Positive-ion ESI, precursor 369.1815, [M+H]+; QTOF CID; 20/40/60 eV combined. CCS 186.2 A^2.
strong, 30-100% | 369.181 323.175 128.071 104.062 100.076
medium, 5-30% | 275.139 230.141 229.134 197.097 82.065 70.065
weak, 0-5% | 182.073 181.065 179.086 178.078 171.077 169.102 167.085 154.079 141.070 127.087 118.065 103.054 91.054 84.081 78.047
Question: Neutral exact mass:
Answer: 368.1736
Question: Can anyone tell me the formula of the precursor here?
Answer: C21H25N2O4+
Question: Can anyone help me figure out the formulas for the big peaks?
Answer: 323.175 C20H23N2O2+, 128.071 C6H10NO2+, 100.076 C5H10NO+
Question: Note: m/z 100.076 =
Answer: C5H10NO+
Question: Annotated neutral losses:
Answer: CH2O2 (formic acid (or H2O + CO)) to 323.175
Question: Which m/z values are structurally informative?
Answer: 70.065 = pyrrolinium (proline/pyrrolidine immonium)
Question: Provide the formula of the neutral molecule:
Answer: C21H24N2O4
Question: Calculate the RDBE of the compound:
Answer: 11
Question: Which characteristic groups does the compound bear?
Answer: carboxylic acid; amide; tertiary amine; benzene ring; pyrrolidine
Question: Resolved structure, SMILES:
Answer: c1cc(CNC(=O)CN2CCCC2C(=O)O)ccc1COc1ccccc1
Question: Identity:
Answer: (2R)-1-[({[4-(phenoxymethyl)phenyl]methyl}carbamoyl)methyl]pyrrolidine-2-carboxylic acid
